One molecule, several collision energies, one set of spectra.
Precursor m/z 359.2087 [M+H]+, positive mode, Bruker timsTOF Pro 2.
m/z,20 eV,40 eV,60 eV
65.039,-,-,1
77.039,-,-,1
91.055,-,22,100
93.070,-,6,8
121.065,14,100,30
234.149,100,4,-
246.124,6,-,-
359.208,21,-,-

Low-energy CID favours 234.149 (C14H20NO2+), whereas high-energy CID favours 91.055 (C7H7+).
Q: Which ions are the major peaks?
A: 234.149 C14H20NO2+, 121.065 C8H9O+, 91.055 C7H7+
Q: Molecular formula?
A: C19H26N4O3
Q: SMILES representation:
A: COc1ccccc1CN(Cc1nnc2n1CCOC2)CC1CCCO1
